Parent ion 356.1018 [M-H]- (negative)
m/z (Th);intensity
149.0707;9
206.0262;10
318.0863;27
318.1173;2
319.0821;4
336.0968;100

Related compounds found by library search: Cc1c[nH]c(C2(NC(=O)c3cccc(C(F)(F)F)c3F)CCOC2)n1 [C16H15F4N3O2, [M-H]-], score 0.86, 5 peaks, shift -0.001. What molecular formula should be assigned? C16H15F4N3O2. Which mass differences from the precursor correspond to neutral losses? FH (hydrogen fluoride) to 336.0968. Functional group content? amide, benzene ring, imidazole, trifluoromethyl, aryl fluoride. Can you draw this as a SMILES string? Cc1c[nH]c(C2(NC(=O)c3cc(C(F)(F)F)ccc3F)CCOC2)n1. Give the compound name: 2-fluoro-N-[3-(4-methyl-1H-imidazol-2-yl)oxolan-3-yl]-5-(trifluoromethyl)benzamide. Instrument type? Bruker timsTOF Pro 2. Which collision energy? 20 eV. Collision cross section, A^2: 183.5.
